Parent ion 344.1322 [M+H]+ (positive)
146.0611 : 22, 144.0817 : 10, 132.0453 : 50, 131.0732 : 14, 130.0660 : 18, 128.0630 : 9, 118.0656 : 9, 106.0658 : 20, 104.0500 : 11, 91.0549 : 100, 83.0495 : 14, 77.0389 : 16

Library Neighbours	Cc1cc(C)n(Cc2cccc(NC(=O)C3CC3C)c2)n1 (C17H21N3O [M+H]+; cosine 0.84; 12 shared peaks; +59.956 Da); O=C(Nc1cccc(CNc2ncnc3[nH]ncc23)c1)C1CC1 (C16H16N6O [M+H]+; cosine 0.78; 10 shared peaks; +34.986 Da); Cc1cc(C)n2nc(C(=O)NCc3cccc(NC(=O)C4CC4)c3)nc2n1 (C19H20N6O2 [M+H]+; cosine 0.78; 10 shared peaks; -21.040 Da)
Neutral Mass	343.1242
Candidate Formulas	C19H21NO3S (+2.1 ppm), C12H21F3N3O3P (-6.8 ppm), C14H25ClF2NO2P (-8.8 ppm), C12H26NO6PS (+9.0 ppm); 63 CHNOPSFCl formulas within 10 ppm
Formula	C19H21NO3S
Precursor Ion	C19H22NO3S+
Fragments	146.0611 C9H8NO+; 132.0453 C8H6NO+; 130.0660 C9H8N+; 106.0658 C7H8N+; 91.0549 C7H7+
Diagnostic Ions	91.0549 = benzyl/tropylium, 77.0389 = phenyl
Smiles	O=S(=O)(Cc1ccccc1)Cc1cccc(NC(=O)C2CC2C)c1
Instrument	Bruker timsTOF Pro 2
Collision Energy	60 eV
Ccs	182.4
